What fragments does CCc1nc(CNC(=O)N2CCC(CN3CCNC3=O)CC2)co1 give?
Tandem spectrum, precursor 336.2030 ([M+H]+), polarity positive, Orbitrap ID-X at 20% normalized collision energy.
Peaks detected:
110.0600 : 4 [C6H8NO+],
153.0658 : 12 [C7H9N2O2+],
184.1444 : 100 [C9H18N3O+],
210.1238 : 11 [C10H16N3O2+],
336.2032 : 6 [C16H26N5O3+]
